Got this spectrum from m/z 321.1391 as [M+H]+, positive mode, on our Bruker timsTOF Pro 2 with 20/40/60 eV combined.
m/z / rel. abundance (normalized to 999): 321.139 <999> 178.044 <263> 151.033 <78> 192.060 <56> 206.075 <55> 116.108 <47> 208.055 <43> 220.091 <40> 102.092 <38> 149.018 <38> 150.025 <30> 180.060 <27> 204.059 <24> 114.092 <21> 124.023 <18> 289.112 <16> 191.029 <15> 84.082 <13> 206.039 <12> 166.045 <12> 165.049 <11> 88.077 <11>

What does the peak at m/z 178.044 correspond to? C8H8N3S+
Which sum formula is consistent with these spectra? C15H20N4O2S
SMILES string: COCCN1CCCN(c2ncnc3c(C)csc23)CC1=O
Name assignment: 1-(2-methoxyethyl)-4-{7-methylthieno[3,2-d]pyrimidin-4-yl}-1,4-diazepan-2-one
